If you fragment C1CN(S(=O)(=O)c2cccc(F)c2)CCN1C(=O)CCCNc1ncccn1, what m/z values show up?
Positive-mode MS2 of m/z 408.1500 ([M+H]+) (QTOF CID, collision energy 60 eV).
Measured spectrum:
strong (>30%): 95.029 96.056 99.068 100.076 108.056 146.072 164.083
medium (5-30%): 98.060 112.063 112.076 114.092 126.092 127.100 136.088 153.103 313.102
CCS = 190.4
